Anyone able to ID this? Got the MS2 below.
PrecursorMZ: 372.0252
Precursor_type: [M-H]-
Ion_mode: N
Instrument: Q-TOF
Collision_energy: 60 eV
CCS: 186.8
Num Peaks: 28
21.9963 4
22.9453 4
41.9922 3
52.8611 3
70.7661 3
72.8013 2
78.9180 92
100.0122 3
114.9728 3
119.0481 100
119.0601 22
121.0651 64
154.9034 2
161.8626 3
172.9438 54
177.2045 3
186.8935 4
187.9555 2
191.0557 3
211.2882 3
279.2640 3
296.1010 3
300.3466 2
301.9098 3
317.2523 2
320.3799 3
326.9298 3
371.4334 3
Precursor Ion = C15H16BrFNO4-
Diagnostic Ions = 78.9180 = bromide
Formula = C15H17BrFNO4
Smiles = O=C(O)CCN(C(=O)c1ccc(Br)c(F)c1)C1CCOCC1
